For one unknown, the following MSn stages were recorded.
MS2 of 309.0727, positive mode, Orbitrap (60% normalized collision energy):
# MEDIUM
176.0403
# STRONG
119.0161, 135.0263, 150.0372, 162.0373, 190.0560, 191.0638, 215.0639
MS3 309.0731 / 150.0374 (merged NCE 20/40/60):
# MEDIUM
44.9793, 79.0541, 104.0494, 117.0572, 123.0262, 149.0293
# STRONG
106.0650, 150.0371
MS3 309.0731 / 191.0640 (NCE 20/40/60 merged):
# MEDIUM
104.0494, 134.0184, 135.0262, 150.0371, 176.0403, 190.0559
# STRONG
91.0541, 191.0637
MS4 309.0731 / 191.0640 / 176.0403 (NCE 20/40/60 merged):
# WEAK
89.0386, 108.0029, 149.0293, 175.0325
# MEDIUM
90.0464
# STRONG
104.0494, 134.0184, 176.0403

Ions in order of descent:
C14H17N2O2S2+, minus C6H9NO2S gives C8H8NS+
C14H17N2O2S2+, minus C4H6O2S gives C10H11N2S+, minus CH3 gives C9H8N2S+
- By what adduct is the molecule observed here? [M+H]+
- Which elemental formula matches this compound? C14H16N2O2S2
- What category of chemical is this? Organic nitrogen compounds > Organonitrogen compounds > Amines
- Canonical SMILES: c1sc(N(C)C2CCS(=O)(=O)C2)nc1-c1ccccc1
